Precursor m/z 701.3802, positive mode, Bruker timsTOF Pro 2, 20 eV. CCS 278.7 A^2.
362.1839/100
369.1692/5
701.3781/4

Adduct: [2M+Na]+
Neutral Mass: 339.1947
Formula: C20H25N3O2
